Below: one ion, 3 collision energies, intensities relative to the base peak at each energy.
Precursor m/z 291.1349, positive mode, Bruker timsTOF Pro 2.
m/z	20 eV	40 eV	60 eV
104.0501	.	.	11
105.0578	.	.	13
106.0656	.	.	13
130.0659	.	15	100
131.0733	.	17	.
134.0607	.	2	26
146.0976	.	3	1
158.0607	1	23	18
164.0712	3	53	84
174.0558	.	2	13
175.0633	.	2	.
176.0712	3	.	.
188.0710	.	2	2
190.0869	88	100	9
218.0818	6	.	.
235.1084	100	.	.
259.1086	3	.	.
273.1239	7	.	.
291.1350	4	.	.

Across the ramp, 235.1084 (C12H15N2O3+) is the base peak at the low end and 130.0659 (C9H8N+) at the high end.
ADDUCT: [M+H]+
FRAGMENTS: 235.1084 C12H15N2O3+, 190.0869 C11H12NO2+, 174.0558 C10H8NO2+, 164.0712 C9H10NO2+, 158.0607 C10H8NO+, 134.0607 C8H8NO+, 131.0733 C9H9N+, 130.0659 C9H8N+
FORMULA: C15H18N2O4
NAME: methyl 2-oxo-3-propanamido-2,3,4,5-tetrahydro-1H-1-benzazepine-7-carboxylate
SMILES: CCC(=O)NC1CCc2cc(C(=O)OC)ccc2NC1=O
